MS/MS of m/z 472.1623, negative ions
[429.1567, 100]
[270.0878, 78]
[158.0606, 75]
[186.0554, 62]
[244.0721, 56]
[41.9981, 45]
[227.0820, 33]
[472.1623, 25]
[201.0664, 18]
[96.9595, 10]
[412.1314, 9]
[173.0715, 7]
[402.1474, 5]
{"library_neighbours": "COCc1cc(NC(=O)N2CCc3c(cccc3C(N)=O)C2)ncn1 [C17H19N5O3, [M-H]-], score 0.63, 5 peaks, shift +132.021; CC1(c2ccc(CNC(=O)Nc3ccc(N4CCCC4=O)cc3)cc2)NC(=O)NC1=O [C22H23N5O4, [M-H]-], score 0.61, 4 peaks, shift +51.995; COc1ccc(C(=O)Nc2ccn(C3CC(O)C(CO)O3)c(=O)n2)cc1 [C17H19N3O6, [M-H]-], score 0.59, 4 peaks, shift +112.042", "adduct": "[M-H]-", "formula": "C25H23N5O5", "precursor_ion": "C25H22N5O5-", "fragments": "429.1567 C24H21N4O4-, 270.0878 C14H12N3O3-, 244.0721 C12H10N3O3-, 186.0554 C11H8NO2-, 158.0606 C10H8NO-", "diagnostic_ions": "41.9981 = cyanate", "smiles": "Cc1cc(-c2cc(C(=O)NCc3cccc(C4(C)NC(=O)NC4=O)c3)c3c(C)noc3n2)c(C)o1", "instrument": "Orbitrap ID-X", "collision_energy": "NCE 30"}
